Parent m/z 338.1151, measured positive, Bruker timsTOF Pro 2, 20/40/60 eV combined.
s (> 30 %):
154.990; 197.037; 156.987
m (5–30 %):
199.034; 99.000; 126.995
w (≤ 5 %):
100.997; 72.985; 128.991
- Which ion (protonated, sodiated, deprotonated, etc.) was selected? [M+H-NH3]+
- Neutral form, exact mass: 354.1346
- Peak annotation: 197.037 C10H10ClO2+; 154.990 C7H4ClO2+; 99.000 C5H4Cl+
- Which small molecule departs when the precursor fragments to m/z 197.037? C7H11NO2
- Elemental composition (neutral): C17H23ClN2O4
- Substructures: amide; methoxy; benzene ring; pyrrolidine; aryl chloride
- Canonical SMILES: COCC1(C(N)=O)CCCN1C(=O)c1ccc(OC(C)C)cc1Cl
